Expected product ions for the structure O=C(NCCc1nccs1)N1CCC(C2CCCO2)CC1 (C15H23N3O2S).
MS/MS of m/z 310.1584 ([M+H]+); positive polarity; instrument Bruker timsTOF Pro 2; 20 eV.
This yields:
112.022 <3> [C5H6NS+] / 138.129 <3> [C9H16N+] / 155.028 <79> [C6H7N2OS+] / 156.139 <100> [C9H18NO+] / 182.118 <5> [C10H16NO2+] / 310.159 <19> [C15H24N3O2S+]
CCS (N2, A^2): 176.8
